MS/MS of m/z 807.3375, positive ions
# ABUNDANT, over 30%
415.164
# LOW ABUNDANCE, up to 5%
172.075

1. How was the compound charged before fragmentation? [2M+Na]+
2. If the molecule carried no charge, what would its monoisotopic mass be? 392.1736
3. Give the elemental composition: C23H24N2O4
4. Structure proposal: CC(=O)N1C=Cc2ccccc2C1CC(=O)NC(CCC(=O)O)c1ccccc1
5. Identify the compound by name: 4-[2-(2-acetyl-1,2-dihydroisoquinolin-1-yl)acetamido]-4-phenylbutanoic acid
6. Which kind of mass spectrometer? Bruker timsTOF Pro 2
7. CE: 20/40/60 eV combined
8. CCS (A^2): 285.1
